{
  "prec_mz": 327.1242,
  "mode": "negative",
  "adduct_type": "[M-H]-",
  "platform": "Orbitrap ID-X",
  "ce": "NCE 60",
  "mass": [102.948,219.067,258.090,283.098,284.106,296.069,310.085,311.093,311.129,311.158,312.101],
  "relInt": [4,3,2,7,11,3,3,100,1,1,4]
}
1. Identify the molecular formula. C20H16N4O
2. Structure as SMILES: COc1cccc(Nc2cc(C)c(C#N)c3nc4ccccc4n23)c1
